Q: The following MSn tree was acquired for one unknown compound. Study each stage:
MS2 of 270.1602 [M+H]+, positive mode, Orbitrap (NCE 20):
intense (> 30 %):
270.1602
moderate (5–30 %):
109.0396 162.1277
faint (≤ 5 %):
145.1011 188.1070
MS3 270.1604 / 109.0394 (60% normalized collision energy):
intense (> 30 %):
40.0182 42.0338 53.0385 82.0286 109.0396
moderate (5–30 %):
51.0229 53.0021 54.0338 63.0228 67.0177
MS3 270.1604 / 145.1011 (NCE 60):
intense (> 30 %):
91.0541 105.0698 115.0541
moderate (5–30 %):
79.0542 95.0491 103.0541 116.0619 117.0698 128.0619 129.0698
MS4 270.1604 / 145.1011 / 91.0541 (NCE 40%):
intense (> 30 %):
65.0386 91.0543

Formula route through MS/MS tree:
C16H20N3O+, minus C11H15N gives C5H5N2O+
C16H20N3O+, minus C5H7N3O gives C11H13+, minus C4H6 gives C7H7+
1. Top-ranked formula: C16H19N3O
2. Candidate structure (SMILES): Cc1[nH]ncc1C(=O)N1CCC(c2ccccc2)CC1
